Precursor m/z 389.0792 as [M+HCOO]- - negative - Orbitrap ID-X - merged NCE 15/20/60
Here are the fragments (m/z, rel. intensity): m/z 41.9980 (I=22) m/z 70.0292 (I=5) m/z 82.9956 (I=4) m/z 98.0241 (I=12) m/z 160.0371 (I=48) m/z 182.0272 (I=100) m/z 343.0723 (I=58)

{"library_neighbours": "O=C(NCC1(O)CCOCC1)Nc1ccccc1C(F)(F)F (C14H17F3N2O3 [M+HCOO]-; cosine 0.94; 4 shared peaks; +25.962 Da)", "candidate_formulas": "C11H21ClN2O6S (+0.3 ppm), C16H19F2O2PS (-0.4 ppm), C15H15F3N2O2S (+1.1 ppm), C14H17ClF4O3 (+2.2 ppm); 58 CHNOPSFCl formulas within 5 ppm", "formula": "C15H15F3N2O2S", "diagnostic_ions": "41.9980 = cyanate", "smiles": "O=C(NCC(C)(O)c1cccs1)Nc1cccc(C(F)(F)F)c1"}
